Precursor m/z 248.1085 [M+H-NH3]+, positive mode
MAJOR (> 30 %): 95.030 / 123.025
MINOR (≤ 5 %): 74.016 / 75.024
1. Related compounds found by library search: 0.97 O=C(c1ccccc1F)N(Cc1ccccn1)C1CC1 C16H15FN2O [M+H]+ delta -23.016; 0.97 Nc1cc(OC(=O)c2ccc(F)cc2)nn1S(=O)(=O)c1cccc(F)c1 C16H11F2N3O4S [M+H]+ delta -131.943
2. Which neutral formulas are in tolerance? C16H21ClO (-1.2 ppm), C14H17FN2O2 (+1.4 ppm), C9H18ClFN6 (+4.6 ppm), C17H16N2O (+5.7 ppm), C7H14F2N8O (+7.2 ppm); 13 CHNOPSFCl formulas within 10 ppm
3. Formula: C14H17FN2O2
4. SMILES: NC(=O)CN(C(=O)c1ccc(F)cc1)C1CCCC1
5. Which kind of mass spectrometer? Bruker timsTOF Pro 2
6. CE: 40 eV
7. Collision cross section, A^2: 152.6
